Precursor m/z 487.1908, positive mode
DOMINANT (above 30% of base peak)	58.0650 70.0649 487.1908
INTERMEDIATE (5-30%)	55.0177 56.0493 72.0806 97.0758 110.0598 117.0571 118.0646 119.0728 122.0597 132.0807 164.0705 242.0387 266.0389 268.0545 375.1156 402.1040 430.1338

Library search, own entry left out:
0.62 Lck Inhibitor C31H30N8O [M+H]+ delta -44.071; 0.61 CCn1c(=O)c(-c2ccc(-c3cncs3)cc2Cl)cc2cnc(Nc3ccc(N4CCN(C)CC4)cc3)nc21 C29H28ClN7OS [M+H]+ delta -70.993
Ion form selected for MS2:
[M+H]+
Formula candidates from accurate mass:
C26H26N6O2S (-0.6 ppm), C17H32ClFN6O5S (+1.6 ppm), C20H37Cl2F4O2P (-1.9 ppm), C19H31N6O5PS (+4.3 ppm); 162 CHNOPSFCl formulas within 5 ppm
Give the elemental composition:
C26H26N6O2S
Class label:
Piperazines
Substructures:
amide, tertiary amine, aniline nitrogen, benzene ring, piperazine, thiophene, pyrimidine
Proposed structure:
C=CC(=O)Nc1cccc(Oc2nc(Nc3ccc(N4CCN(C)CC4)cc3)nc3ccsc23)c1
Compound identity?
Olmutinib
Instrument:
Orbitrap ID-X
CE:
merged NCE 20/45/60
